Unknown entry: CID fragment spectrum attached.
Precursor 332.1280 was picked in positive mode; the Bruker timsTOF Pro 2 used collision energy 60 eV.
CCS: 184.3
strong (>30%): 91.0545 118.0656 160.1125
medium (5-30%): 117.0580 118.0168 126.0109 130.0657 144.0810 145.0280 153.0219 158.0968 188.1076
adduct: [M+H]+
formula: C16H18ClN5O
name: 3-[(6-amino-5-chloropyrimidin-4-yl)amino]-1-(2-methylphenyl)piperidin-2-one
smiles: Cc1ccccc1N1CCCC(Nc2ncnc(N)c2Cl)C1=O
